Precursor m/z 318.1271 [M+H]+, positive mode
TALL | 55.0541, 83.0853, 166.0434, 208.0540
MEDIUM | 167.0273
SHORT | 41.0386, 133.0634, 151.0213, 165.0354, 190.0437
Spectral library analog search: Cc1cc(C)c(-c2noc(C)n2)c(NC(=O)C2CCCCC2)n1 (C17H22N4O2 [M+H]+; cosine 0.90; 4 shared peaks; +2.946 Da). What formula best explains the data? C16H19N3O2S. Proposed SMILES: CC(=O)Nc1ccc2nc(NC(=O)C3CCCCC3)sc2c1. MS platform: Orbitrap ID-X. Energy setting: NCE 60%.
